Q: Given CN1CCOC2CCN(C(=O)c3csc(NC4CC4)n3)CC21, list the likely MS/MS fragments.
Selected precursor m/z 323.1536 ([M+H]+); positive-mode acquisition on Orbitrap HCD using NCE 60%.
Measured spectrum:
BIG PEAKS at m/z 88.021; 185.038.
MID-SIZE PEAKS at m/z 58.065 [C3H8N+]; 70.065 [C4H8N+]; 73.010; 88.075 [C4H10NO+]; 139.032 [C6H7N2S+]; 140.107 [C8H14NO+].
SMALL PEAKS at m/z 42.034 [C2H4N+]; 68.049 [C4H6N+]; 82.065 [C5H8N+]; 86.060 [C4H8NO+]; 94.065 [C6H8N+]; 96.080 [C6H10N+]; 141.048 [C6H9N2S+]; 167.028 [C7H7N2OS+].
